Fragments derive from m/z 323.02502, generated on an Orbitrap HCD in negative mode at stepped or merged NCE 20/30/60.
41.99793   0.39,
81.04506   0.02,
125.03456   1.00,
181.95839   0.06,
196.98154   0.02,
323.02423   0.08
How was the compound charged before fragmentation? [M-H]-
Which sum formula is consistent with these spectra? C14H13ClN2O3S
Please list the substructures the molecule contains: amide; methoxy; benzene ring; thiophene; aryl chloride
Tentative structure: COc1ccc2c(Cl)c(C(=O)NNC(=O)C3CC3)sc2c1
Which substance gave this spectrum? 3-chloro-N'-(cyclopropylcarbonyl)-6-methoxy-1-benzothiophene-2-carbohydrazide
